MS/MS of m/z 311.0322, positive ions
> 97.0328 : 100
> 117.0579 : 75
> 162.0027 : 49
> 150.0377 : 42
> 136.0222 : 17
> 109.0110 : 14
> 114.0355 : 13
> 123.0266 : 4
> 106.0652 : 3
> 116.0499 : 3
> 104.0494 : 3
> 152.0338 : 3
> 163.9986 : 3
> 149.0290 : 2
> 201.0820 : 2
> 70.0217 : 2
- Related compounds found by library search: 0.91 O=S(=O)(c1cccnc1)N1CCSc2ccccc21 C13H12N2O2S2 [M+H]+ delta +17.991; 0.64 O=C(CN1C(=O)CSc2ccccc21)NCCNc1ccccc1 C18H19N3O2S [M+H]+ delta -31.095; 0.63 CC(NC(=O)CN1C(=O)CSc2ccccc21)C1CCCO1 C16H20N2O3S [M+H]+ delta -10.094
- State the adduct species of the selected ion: [M+H]+
- Elemental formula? C13H11FN2O2S2
- Any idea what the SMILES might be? n1cc(F)cc(S(=O)(=O)N2CCSc3ccccc32)c1
- Title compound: 4-[(5-fluoropyridin-3-yl)sulfonyl]-3,4-dihydro-2H-1,4-benzothiazine
- Instrument: Bruker timsTOF Pro 2
- Which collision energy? 40 eV
- CCS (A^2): 161.5
